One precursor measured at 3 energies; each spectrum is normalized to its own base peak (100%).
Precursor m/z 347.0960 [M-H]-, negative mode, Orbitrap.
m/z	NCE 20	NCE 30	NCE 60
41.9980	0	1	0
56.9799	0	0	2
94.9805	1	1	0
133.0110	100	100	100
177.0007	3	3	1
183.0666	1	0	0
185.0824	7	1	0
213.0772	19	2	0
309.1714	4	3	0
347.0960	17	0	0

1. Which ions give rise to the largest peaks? 213.0772 C11H9N4O-; 133.0110 C8H5S-
2. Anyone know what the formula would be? C19H16N4OS
3. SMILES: n1cc(CNC(=O)c2cc3ccccc3s2)ccc1-c1cnn(C)c1
